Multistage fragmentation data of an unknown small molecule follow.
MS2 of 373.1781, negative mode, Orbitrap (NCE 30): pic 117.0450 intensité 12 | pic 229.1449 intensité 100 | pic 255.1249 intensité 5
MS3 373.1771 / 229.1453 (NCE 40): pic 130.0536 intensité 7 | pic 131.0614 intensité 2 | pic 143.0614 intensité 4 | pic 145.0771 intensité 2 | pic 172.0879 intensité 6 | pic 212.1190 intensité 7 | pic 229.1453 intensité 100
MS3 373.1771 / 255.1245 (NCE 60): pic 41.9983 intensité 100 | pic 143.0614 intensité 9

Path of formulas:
C21H21N6O-, minus C8H4N2O gives C13H17N4-
C21H21N6O-, minus C7H6N2 gives C14H15N4O-
{"adduct": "[M-H]-", "formula": "C21H22N6O", "name": "Glasdegib", "smiles": "CN1CCC(NC(=O)Nc2ccc(C#N)cc2)CC1c1nc2ccccc2[nH]1"}
